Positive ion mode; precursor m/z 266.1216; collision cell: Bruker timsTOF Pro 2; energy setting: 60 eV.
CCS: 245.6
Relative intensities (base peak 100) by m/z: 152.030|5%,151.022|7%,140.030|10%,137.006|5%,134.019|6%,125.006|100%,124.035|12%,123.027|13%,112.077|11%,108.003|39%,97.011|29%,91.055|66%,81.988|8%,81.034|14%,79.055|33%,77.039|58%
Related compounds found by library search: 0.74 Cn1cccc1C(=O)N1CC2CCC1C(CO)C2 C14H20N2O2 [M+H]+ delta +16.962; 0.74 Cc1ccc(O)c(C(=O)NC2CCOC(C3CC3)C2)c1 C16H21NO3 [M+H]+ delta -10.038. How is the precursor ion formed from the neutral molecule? [M+H]+. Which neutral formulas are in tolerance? C11H20FNO3S (-1.8 ppm), C14H19NO2S (+2.5 ppm), C11H18ClF2N3 (-5.3 ppm), C11H17F2NO4 (+6.6 ppm); 11 CHNOPSFCl formulas within 10 ppm. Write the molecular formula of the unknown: C14H19NO2S. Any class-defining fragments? 77.039 = phenyl. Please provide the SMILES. CSc1ccc(OC(C)C(=O)NC2CC2C)cc1.
